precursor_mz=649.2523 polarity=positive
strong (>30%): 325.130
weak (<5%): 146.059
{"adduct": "[2M+H]+", "neutral_mass": "324.1222", "formula": "C17H16N4O3", "fragments": "325.130 C17H17N4O3+", "rdbe": "12", "smiles": "O=C(NCc1ccc2c(c1)CNC2=O)c1cc(=O)[nH]c(C2CC2)n1", "instrument": "Bruker timsTOF Pro 2", "collision_energy": "20 eV", "ccs": "189.5"}
